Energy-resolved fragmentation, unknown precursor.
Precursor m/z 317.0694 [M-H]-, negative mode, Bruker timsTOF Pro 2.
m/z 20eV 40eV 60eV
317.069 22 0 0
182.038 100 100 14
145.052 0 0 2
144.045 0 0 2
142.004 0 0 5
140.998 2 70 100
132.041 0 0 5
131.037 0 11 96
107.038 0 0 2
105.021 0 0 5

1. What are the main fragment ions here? 182.038 C9H9ClNO-
2. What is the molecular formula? C16H15ClN2O3
3. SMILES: Cc1cc(=O)c(C(=O)N2CC(C)Oc3c(Cl)cccc32)c[nH]1
